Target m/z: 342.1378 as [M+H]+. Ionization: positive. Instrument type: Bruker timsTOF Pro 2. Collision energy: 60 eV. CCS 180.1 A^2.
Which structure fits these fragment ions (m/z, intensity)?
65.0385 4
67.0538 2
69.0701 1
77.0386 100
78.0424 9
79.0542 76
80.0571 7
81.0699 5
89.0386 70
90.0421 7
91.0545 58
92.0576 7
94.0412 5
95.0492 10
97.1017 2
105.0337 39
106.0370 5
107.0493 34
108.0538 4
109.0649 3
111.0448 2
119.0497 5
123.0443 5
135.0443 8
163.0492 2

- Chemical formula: C16H23NO5S
- SMILES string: COc1ccc(CC(=O)O)cc1S(=O)(=O)NCC1CCCC1C
- What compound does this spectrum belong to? 2-(4-methoxy-3-{[(2-methylcyclopentyl)methyl]sulfamoyl}phenyl)acetic acid
